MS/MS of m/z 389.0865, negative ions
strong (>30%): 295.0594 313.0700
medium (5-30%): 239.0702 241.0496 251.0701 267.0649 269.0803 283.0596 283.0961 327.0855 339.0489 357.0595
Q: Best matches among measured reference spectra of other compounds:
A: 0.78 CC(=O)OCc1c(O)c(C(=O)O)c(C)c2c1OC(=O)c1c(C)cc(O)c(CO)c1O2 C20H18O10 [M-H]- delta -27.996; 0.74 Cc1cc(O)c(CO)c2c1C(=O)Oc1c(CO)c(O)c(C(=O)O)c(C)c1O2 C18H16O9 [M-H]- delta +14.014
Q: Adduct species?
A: [M-H]-
Q: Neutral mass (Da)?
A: 390.0951
Q: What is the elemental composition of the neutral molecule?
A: C19H18O9
Q: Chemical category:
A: Depsides and depsidones
Q: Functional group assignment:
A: carboxylic acid, lactone, phenol, alcohol, methoxy, benzene ring
Q: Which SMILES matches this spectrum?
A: COCc1c(O)c(C(=O)O)c(C)c2c1OC(=O)c1c(C)cc(O)c(CO)c1O2
Q: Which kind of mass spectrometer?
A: Orbitrap ID-X
Q: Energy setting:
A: NCE 30%
